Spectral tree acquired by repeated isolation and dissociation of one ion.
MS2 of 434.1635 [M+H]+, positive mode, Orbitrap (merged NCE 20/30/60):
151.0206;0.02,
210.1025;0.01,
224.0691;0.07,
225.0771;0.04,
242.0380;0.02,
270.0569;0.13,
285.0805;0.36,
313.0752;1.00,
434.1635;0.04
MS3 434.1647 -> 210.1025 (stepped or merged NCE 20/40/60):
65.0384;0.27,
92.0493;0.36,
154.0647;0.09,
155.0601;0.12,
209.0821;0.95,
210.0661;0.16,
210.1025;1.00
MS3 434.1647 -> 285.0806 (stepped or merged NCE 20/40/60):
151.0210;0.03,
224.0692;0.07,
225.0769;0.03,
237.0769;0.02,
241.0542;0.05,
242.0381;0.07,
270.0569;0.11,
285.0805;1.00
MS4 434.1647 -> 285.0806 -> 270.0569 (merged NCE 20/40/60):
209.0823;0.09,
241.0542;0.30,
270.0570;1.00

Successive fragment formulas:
C23H24N5O2S+ -(C9H11NO)-> C14H13N4OS+ -(CH3)-> C13H10N4OS+
Formula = C23H23N5O2S
Smiles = COc1ccccc1-n1ncc2c(C)nnc(SCC(=O)Nc3cccc(C)c3C)c21
